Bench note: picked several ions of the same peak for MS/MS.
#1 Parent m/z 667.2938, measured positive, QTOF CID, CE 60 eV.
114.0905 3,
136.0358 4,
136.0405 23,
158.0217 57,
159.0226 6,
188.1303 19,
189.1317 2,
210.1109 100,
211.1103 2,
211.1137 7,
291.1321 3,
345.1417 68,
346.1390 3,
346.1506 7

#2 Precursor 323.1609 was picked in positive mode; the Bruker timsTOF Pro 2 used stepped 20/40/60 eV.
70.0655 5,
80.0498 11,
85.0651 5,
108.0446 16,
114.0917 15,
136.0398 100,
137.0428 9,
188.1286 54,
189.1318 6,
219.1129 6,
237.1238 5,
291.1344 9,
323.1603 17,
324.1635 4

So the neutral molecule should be 322.1523 from 667.2938 as [2M+Na]+, 322.1536 from 323.1609 as [M+H]+.
Question: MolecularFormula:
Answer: C16H22N2O5
Question: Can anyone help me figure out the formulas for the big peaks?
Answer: from the [M+H]+ precursor, 188.1286 C9H18NO3+, 136.0398 C7H6NO2+, 114.0917 C6H12NO+, 108.0446 C6H6NO+, 80.0498 C5H6N+
Question: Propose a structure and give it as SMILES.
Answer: COC(=O)CCN(CC1CCCO1)C(=O)c1ccc(C)[nH]c1=O
